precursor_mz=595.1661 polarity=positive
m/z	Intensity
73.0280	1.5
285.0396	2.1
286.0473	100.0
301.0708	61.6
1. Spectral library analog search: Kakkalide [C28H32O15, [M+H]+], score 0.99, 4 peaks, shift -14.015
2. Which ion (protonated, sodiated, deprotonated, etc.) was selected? [M+H]+
3. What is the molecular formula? C27H30O15
4. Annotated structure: COc1c(OC2OC(COC3OCC(O)C(O)C3O)C(O)C(O)C2O)cc2occ(-c3ccc(O)cc3)c(=O)c2c1O
5. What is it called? Tectorigenin 7-O-xylosylglucoside
6. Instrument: Orbitrap ID-X
7. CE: NCE 60%
